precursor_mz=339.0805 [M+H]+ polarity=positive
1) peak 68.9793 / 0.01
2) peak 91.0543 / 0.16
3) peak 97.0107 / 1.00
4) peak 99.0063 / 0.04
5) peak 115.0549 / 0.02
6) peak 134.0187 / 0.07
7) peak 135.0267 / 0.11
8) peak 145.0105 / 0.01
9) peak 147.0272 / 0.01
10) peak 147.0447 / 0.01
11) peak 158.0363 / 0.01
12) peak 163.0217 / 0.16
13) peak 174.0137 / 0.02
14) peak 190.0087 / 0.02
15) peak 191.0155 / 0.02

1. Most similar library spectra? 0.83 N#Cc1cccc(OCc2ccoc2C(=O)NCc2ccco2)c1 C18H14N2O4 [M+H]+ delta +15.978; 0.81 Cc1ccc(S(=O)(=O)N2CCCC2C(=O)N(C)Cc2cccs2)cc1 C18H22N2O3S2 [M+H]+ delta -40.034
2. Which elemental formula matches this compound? C18H14N2O3S
3. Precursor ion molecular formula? C18H15N2O3S+
4. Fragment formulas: 97.0107 C5H5S+, 91.0543 C7H7+
5. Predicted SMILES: c1(CNC(=O)c2occc2COc2cccc(C#N)c2)ccsc1
6. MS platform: Bruker timsTOF Pro 2
7. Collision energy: 60 eV
8. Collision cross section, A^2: 185.6
